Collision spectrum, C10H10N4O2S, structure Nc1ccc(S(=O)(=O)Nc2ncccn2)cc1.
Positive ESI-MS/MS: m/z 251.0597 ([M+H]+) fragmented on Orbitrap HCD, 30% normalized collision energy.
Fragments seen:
92.049 488
94.065 109
96.055 337
108.044 680
110.060 86
156.011 999
185.083 51
